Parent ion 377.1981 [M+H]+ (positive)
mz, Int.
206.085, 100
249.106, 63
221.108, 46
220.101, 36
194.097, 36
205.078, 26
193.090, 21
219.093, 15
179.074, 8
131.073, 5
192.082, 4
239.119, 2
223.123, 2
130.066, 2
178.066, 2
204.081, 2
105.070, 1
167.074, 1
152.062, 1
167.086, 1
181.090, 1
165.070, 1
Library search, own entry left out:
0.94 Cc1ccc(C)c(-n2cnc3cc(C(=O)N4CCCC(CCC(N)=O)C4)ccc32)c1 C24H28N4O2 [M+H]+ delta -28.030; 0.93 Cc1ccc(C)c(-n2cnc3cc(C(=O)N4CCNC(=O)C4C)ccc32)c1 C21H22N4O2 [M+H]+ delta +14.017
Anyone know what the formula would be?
C22H24N4O2
Give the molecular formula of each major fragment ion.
221.108 C15H13N2+; 220.101 C15H12N2+; 219.093 C15H11N2+; 206.085 C14H10N2+; 205.078 C14H9N2+
Inferred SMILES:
Cc1ccc(C)c(-n2cnc3cc(C(=O)N4CCNC(=O)CC4C)ccc32)c1
Which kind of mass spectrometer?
Bruker timsTOF Pro 2
CE:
60 eV
Collision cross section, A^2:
198.8
